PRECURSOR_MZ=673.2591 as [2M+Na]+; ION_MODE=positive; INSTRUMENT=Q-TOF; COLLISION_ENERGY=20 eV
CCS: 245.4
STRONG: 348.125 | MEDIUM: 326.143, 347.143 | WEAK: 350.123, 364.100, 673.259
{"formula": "C16H23NO4S"}
